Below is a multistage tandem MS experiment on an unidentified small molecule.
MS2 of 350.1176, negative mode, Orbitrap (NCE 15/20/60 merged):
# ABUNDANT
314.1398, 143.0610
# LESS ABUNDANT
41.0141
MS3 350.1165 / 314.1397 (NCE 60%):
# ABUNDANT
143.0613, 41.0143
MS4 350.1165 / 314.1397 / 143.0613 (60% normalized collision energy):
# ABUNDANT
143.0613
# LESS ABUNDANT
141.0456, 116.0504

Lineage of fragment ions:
C19H17ClN5-, minus ClH gives C19H16N5-, minus C10H9N3 gives C9H7N2-
Ionized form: [M+Cl]-. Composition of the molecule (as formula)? C19H17N5. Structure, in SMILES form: c1ccc(NC(=NC(C)c2ccccc2)NC#N)c2cccnc12.
